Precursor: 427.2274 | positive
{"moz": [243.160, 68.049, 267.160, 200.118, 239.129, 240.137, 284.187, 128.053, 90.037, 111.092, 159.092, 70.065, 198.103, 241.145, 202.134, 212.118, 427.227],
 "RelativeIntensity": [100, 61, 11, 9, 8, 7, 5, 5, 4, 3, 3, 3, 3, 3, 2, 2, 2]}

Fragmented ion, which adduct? [M+H]+
Candidate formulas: C22H30N6OS (-0.1 ppm), C22H36ClN2O2P (-0.4 ppm), C17H33F2N4O4P (-1.5 ppm), C21H34N2O5S (+3.0 ppm); 56 CHNOPSFCl formulas within 5 ppm
Neutral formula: C22H30N6OS
Mass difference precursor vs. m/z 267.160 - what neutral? C6H12N2OS
functional_groups: amide; secondary amine; tertiary amine; thioether; benzene ring; piperazine; pyrrolidine
Identify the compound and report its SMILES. Cc1cc(N2CCN(C3CNC(C(=O)N4CCSC4)C3)CC2)n(-c2ccccc2)n1
Title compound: Teneligliptin
Instrument: Orbitrap ID-X
Collision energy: 45% (normalized)
